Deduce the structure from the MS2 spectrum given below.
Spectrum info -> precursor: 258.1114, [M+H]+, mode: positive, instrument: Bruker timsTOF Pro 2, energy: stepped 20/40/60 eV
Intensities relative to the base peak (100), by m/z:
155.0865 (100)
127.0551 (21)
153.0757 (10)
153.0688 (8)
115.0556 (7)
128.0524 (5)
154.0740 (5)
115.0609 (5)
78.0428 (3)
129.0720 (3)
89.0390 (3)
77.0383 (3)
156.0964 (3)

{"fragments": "155.0865 C12H11+, 129.0720 C10H9+, 127.0551 C10H7+, 77.0383 C6H5+", "diagnostic_ions": "77.0383 = phenyl", "formula": "C15H15NO3", "rdbe": "9", "smiles": "CC(C(=O)NCC(=O)O)c1ccc2ccccc2c1"}
